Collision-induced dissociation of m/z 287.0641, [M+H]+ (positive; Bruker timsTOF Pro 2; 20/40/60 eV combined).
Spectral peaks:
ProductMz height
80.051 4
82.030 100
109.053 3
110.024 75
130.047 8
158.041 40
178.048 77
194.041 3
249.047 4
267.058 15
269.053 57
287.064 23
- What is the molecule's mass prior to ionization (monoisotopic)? 286.0565
- Chemical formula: C12H9F3N2O3
- Deduced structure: O=C(Cc1ccon1)Nc1ccc(O)c(C(F)(F)F)c1
